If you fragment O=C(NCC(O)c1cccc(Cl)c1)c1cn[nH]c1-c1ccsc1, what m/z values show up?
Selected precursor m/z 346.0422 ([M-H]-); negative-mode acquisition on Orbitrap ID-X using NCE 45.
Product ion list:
41.9982	7
84.0088	4
107.9913	2
149.0177	100
172.0517	3
174.0131	3
188.0287	5
191.0159	6
192.0238	3
206.0394	3
216.0238	9
234.0344	9
